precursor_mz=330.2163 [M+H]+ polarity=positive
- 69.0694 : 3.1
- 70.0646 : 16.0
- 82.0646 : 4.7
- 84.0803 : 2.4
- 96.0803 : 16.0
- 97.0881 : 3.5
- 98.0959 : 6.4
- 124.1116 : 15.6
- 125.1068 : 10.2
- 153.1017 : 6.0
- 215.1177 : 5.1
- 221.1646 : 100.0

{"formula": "C19H27N3O2", "fragments": "221.1646 C13H21N2O+, 96.0803 C6H10N+, 70.0646 C4H8N+", "diagnostic_ions": "84.0803 = tetrahydropyridinium (piperidine type); 70.0646 = pyrrolinium (proline/pyrrolidine immonium)", "smiles": "Cc1cc(OCC2CCN(C3CCN(C4CC4)C3=O)CC2)ccn1", "instrument": "Orbitrap ID-X", "collision_energy": "60% (normalized)"}
